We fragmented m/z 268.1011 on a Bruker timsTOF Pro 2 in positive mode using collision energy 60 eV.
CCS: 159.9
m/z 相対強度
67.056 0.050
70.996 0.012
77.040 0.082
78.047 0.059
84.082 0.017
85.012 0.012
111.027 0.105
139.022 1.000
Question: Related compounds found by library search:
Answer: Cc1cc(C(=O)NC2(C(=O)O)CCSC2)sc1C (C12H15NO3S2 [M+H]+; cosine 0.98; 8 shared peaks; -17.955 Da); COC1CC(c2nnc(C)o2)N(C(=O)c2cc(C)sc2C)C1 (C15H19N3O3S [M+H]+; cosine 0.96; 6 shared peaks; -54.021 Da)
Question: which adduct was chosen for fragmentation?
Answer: [M+H]+
Question: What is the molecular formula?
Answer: C13H17NO3S
Question: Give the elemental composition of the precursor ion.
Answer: C13H18NO3S+
Question: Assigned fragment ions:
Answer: 139.022 C7H7OS+; 111.027 C6H7S+; 77.040 C6H5+
Question: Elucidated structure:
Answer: Cc1cc(C(=O)N2CCCCC2C(=O)O)sc1C
